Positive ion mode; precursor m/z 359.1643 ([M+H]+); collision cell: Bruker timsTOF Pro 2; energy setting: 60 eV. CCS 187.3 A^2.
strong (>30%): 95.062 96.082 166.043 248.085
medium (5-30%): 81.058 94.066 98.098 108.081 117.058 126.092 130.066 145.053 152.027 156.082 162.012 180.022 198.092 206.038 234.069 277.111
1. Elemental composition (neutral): C19H23ClN4O
2. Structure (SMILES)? Cn1ccnc1CN1CCC(C(=O)N2CCc3cc(Cl)ccc32)CC1
3. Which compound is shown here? 5-chloro-1-{1-[(1-methyl-1H-imidazol-2-yl)methyl]piperidine-4-carbonyl}-2,3-dihydro-1H-indole
